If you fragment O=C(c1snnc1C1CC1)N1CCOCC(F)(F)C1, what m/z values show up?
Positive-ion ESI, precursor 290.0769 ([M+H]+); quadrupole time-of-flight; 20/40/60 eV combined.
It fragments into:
above 30% of base peak at m/z 120.0255 [C4H4F2NO+] 290.0770 [C11H14F2N3O2S+].
5-30% at m/z 74.0032 97.0106 125.0051 134.0413 [C5H6F2NO+] 136.0023 164.0520 [C6H8F2NO2+].
below 5% at m/z 68.9786 99.0263 102.0348 [C4H5FNO+] 180.0293.
CCS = 156.9
